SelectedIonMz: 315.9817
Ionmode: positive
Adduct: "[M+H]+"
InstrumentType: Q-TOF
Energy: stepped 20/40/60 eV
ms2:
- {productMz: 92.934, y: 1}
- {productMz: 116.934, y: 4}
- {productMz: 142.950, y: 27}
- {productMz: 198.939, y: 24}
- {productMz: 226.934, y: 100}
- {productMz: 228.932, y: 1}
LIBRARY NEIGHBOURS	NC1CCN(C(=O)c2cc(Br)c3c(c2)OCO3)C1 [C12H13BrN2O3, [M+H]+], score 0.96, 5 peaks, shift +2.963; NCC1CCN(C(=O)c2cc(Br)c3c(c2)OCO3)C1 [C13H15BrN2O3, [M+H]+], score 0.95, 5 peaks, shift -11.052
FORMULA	C11H10BrNO5
FRAGMENTS	226.934 C8H4BrO3+; 198.939 C7H4BrO2+; 142.950 C5H4Br+
SMILES	C(=O)(O)C(C)NC(=O)c1cc(Br)c2c(c1)OCO2
